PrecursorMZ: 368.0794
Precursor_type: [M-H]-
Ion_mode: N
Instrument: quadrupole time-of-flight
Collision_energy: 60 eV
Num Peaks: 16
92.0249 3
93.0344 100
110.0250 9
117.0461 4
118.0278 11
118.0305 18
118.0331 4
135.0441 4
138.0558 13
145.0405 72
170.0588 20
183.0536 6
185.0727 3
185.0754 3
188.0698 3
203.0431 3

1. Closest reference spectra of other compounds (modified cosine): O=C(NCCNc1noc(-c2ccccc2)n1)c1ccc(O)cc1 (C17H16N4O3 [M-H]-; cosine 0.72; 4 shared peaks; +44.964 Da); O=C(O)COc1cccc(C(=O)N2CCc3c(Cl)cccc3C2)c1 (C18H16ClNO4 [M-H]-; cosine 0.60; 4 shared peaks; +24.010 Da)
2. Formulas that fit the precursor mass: C17H15ClF3N3O (+3.0 ppm), C19H16ClN3O3 (-3.6 ppm), C11H19N3O9S (+6.7 ppm), C8H19Cl2F2N7O3 (-7.5 ppm), C16H23Cl2F2NS (-8.0 ppm); 125 CHNOPSFCl formulas within 10 ppm
3. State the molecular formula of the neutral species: C19H16ClN3O3
4. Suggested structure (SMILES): O=C(c1ccccc1O)N1CCCC1c1nc(-c2cccc(Cl)c2)no1
